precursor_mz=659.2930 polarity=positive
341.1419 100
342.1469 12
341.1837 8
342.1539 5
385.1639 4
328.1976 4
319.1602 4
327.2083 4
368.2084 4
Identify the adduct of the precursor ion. [2M+Na]+
Molecular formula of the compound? C16H22N4OS
MS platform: Bruker timsTOF Pro 2
Which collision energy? 20 eV
CCS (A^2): 251.3
